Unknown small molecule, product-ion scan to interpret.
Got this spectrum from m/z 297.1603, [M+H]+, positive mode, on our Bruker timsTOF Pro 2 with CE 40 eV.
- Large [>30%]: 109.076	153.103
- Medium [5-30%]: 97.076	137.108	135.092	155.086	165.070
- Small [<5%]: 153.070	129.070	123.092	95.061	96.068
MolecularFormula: C18H20N2O2
Predicted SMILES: Cc1cc(C)n(CC(O)COc2cccc3ccccc23)n1
